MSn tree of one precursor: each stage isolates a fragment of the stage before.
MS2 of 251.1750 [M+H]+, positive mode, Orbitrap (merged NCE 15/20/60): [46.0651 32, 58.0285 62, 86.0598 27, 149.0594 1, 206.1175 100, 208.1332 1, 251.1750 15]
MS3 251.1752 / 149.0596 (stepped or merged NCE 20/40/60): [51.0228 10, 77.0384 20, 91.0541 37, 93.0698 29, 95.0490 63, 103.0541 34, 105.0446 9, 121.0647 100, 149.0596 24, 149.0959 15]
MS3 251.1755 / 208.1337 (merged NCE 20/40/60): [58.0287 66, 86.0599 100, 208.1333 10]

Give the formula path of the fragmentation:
C14H23N2O2+, minus C5H14N2 gives C9H9O2+
C14H23N2O2+, minus C2H5N gives C12H18NO2+
1. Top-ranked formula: C14H22N2O2
2. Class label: Benzenoids > Benzene and substituted derivatives > Phenoxy compounds
3. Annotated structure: CCN(C)C(=O)Oc1cccc(C(C)N(C)C)c1
4. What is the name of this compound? rivastigmine
